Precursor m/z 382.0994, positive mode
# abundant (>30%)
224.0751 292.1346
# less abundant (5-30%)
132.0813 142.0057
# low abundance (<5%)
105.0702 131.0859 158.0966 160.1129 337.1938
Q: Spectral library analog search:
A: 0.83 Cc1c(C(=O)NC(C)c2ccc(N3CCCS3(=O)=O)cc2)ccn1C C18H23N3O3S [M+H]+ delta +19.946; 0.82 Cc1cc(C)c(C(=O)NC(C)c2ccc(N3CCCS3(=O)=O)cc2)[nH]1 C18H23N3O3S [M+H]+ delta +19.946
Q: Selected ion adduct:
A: [M+H]+
Q: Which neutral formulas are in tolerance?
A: C11H19ClF3N3O6 (+1.8 ppm), C13H18F6NO3P (-1.9 ppm), C17H20ClN3O3S (+1.9 ppm); 153 CHNOPSFCl formulas within 10 ppm
Q: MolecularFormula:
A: C17H20ClN3O3S
Q: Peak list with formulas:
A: 224.0751 C11H14NO2S+; 142.0057 C6H5ClNO+; 132.0813 C9H10N+
Q: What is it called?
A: 4-chloro-N-{1-[4-(1,1-dioxo-1lambda6,2-thiazolidin-2-yl)phenyl]ethyl}-1-methyl-1H-pyrrole-2-carboxamide
Q: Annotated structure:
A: N1(c2ccc(C(C)NC(=O)c3cc(Cl)cn3C)cc2)CCCS1(=O)=O
Q: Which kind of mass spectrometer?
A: Bruker timsTOF Pro 2
Q: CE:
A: 40 eV
Q: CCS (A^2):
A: 195.7
